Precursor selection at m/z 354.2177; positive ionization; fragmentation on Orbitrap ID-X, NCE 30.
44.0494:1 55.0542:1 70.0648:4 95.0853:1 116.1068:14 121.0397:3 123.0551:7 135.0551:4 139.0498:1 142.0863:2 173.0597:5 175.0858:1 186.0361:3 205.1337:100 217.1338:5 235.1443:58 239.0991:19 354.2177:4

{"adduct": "[M+H]+", "formula": "C21H27N3O2", "smiles": "c1ccnc(NCC(CC)(CC)CO)c1C(=O)N1CCc2ccccc21"}
